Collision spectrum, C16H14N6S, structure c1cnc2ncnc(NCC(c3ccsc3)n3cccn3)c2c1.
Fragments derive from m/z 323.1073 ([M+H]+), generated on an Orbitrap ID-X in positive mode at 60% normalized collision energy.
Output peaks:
+++ (over 30%)	211.0325 228.0592
++ (5 to 30%)	97.0103 [C5H5S+] 109.0103 [C6H5S+] 120.0553 132.0553 [C7H6N3+] 158.0585 [C8H6N4+] 159.0663 [C8H7N4+] 186.0371 194.0713 195.0791 196.0868 201.0481 221.0823 222.0902 226.0435 238.0436 [C13H8N3S+] 240.0466 255.0701 [C13H11N4S+]
+ (up to 5%)	126.0369 [C6H8NS+]
